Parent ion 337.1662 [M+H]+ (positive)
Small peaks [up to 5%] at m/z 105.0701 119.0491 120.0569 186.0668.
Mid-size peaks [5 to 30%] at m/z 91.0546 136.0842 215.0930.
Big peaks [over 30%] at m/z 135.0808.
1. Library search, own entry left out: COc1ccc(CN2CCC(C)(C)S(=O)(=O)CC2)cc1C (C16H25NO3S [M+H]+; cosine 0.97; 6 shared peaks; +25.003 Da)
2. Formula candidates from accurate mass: C19H20N4O2 (+0.9 ppm), C11H21F5N4O2 (+1.4 ppm), C14H20F4N4O (+4.8 ppm), C11H24F4N4OS (-5.3 ppm); 44 CHNOPSFCl formulas within 10 ppm
3. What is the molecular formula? C19H20N4O2
4. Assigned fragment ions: 215.0930 C11H11N4O+; 135.0808 C9H11O+; 91.0546 C7H7+
5. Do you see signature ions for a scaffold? 91.0546 = benzyl/tropylium
6. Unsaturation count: 12
7. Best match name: 2-(6-{[(4-methoxy-3-methylphenyl)methyl]amino}pyridin-3-yl)-6-methyl-3,4-dihydropyrimidin-4-one
8. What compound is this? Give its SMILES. COc1ccc(CNc2ccc(-c3nc(C)cc(=O)[nH]3)cn2)cc1C
9. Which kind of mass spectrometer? Bruker timsTOF Pro 2
10. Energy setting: 40 eV
11. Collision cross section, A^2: 187.1
